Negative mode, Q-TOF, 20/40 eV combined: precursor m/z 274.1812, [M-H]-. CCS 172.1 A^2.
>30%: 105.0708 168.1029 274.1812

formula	C17H25NO2
smiles	Cc1cccc(CC(=O)NCC(O)C2CCCCC2)c1
